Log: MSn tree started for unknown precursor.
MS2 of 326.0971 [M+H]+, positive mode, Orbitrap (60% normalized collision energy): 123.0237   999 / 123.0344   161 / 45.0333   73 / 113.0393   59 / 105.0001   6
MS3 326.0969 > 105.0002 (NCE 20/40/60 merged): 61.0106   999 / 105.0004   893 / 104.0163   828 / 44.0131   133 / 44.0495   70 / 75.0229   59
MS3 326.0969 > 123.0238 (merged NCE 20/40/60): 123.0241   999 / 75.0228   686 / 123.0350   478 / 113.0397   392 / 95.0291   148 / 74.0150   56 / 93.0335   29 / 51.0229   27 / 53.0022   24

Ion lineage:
C14H17FN3O3S+ -(C7H13N3O2S)-> C7H4FO+
Formula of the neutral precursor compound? C14H16FN3O3S. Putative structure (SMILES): CCOCCSc1nnc(CNC(=O)c2ccc(F)cc2)o1.
